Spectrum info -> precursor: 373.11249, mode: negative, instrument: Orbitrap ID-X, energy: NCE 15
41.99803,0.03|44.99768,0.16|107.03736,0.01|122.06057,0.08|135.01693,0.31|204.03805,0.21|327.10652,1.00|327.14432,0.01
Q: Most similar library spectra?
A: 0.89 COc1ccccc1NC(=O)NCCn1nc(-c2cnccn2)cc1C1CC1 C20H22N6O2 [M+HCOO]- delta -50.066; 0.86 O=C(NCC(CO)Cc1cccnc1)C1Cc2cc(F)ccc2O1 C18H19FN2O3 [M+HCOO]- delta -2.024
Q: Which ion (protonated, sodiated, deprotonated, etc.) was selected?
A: [M+HCOO]-
Q: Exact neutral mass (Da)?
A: 328.1147
Q: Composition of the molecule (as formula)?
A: C14H15F3N4O2
Q: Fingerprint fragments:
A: 41.99803 = cyanate
Q: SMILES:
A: COc1cccc(NC(=O)NCCn2ccc(C(F)(F)F)n2)c1
